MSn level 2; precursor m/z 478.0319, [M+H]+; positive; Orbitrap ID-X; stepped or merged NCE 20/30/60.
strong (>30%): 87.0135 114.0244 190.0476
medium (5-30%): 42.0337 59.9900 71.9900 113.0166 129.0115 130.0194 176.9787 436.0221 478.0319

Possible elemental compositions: C14H9ClF4N9O2P (+1.0 ppm), C15H13F6N3O4S2 (-1.1 ppm), C15H17Cl2F4N5S2 (+1.6 ppm), C12H20ClF3NO9PS (+1.9 ppm), C21H12ClF3N3O3P (-2.2 ppm); 219 CHNOPSFCl formulas within 5 ppm. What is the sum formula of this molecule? C15H13F6N3O4S2. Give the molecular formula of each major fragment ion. 436.0221 C13H12F6N3O3S2+, 190.0476 C8H7F3NO+, 114.0244 C4H6N2S+. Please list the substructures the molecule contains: amide; alcohol; aniline nitrogen; sulfonamide; benzene ring; thiazole; trifluoromethyl. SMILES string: CC(=O)Nc1nc(C)c(S(=O)(=O)Nc2ccc(C(O)(C(F)(F)F)C(F)(F)F)cc2)s1.
